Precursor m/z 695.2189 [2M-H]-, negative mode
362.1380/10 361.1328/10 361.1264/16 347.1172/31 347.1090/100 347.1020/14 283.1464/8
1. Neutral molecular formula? C17H20N2O4S
2. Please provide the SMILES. N(C(=O)c1ccc(S(N)(=O)=O)cc1)C(C)(COC)c1ccccc1
3. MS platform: Bruker timsTOF Pro 2
4. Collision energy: stepped 20/40/60 eV
5. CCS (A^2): 253.1
